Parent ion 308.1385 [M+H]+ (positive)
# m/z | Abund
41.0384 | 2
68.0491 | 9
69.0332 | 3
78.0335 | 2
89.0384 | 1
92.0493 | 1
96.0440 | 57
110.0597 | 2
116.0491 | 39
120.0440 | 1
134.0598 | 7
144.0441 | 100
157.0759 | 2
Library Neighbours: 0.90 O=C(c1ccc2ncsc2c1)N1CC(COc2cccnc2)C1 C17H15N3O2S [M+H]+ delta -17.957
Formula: C18H17N3O2
Groups: amide; pyridine; pyrrolidine
Smiles: O=C(c1cc2ccccn2c1)N1CCC(Oc2ccncc2)C1
Instrument: Orbitrap ID-X
Collision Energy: 60% (normalized)
